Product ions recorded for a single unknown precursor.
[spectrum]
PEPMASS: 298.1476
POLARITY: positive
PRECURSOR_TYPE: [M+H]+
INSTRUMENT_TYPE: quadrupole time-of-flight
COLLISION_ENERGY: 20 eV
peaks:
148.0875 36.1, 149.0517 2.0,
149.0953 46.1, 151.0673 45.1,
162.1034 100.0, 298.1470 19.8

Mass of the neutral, [M+H]+ basis: 298.1476 - 1.0073 = 297.1403 Da
Got 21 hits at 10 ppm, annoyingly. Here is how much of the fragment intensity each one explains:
C13H17F2N5O +0.7 ppm, 100%
C15H21ClFN3 -1.6 ppm, 100%
C16H16FN5 +4.5 ppm, 100%
C8H20FN7O2S +6.7 ppm, 64%
C13H20FN5S -6.8 ppm, 100%
Candidate C16H16FN5 preferred (+4.5 ppm, RDBE 11); candidates such as C13H17F2N5O achieve the same coverage only with more heteroatom kinds.
The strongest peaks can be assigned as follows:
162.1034 C9H12N3+, loss of C7H5FN2
151.0673 C8H8FN2+, loss of C8H9N3
149.0953 C8H11N3+, loss of C8H6FN2
148.0875 C8H10N3+, loss of C8H7FN2
Solution: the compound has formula C16H16FN5 and SMILES n1c(CN2CCc3cnc(C)nc3C2)[nH]c2cccc(F)c12.
